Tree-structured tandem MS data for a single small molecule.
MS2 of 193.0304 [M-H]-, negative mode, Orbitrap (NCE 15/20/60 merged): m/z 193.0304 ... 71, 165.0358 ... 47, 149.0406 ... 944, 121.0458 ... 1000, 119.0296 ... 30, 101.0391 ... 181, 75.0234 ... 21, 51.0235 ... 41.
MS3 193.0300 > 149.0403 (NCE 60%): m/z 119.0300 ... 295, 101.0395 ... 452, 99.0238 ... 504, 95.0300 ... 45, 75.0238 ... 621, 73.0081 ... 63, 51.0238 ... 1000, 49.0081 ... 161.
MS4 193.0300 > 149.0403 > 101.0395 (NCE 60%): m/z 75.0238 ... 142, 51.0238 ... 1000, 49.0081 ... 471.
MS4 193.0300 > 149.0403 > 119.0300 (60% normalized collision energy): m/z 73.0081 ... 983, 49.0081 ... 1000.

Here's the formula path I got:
C10H6FO3- -(CO2)-> C9H6FO- -(CHFO)-> C8H5-
C10H6FO3- -(CO2)-> C9H6FO- -(CH2O)-> C8H4F-
Formula: C10H7FO3
Smiles: Cc1c(C(=O)O)oc2c(F)cccc12
